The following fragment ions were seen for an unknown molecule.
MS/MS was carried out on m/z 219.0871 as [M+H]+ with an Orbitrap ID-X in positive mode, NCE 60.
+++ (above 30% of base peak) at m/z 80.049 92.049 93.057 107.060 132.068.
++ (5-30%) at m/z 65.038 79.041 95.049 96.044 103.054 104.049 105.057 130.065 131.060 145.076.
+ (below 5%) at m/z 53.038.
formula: C10H10N4O2
smiles: Cc1c(C(=O)O)nnn1Cc1ccncc1
